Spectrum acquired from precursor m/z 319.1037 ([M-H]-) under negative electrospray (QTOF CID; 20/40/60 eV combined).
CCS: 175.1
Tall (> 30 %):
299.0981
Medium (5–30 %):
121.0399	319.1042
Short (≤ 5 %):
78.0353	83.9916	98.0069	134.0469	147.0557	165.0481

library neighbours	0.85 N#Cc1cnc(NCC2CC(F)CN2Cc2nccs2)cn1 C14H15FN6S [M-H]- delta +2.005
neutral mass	320.1107
formula	C15H17FN4OS
fragments	299.0981 C15H15N4OS-; 121.0399 C6H5N2O-; 98.0069 C4H4NS-
groups	amide, tertiary amine, pyridine, pyrrolidine, thiazole
name	N-{[(2S,4S)-4-fluoro-1-[(1,3-thiazol-2-yl)methyl]pyrrolidin-2-yl]methyl}pyridine-4-carboxamide
smiles	O=C(NCC1CC(F)CN1Cc1nccs1)c1ccncc1
